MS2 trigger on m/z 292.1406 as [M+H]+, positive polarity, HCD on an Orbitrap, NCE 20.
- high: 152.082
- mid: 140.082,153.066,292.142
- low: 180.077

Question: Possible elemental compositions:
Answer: C13H17N5O3 (+0.6 ppm), C10H21ClF3N3O (+2.7 ppm), C10H18FN5O4 (-3.3 ppm), C9H21F3N3O2P (+3.4 ppm), C8H18ClN9O (+3.6 ppm); 8 CHNOPSFCl formulas within 5 ppm
Question: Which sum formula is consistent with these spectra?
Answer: C13H17N5O3
Question: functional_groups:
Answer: amide
Question: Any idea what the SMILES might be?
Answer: Cc1noc(C)c1NC(=O)Cn1nc2n(c1=O)CCCC2
